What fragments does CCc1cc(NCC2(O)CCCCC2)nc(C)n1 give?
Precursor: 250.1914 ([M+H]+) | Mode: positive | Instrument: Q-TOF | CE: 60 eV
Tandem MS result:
67.0551 31 C5H7+
77.0398 37
79.0553 13 C6H7+
80.0505 25 C5H6N+
82.0529 14
91.0549 36 C7H7+
93.0706 14 C7H9+
95.0606 16 C5H7N2+
95.0862 20 C7H11+
96.0687 44
97.0764 68
107.0611 36 C6H7N2+
108.0687 32 C6H8N2+
123.0795 100
138.1033 86 C7H12N3+
150.1034 50 C8H12N3+
Ion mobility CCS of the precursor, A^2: 165.7
